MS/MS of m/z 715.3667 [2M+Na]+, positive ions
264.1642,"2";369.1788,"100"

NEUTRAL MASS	346.1893
FORMULA	C19H26N2O4
FRAGMENTS	369.1788 C19H26N2NaO4+
SMILES	CCOc1ccc(OCC(O)CN2CCCC2c2cc(C)no2)cc1
INSTRUMENT	Bruker timsTOF Pro 2
COLLISION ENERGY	20/40/60 eV combined
CCS	266.2
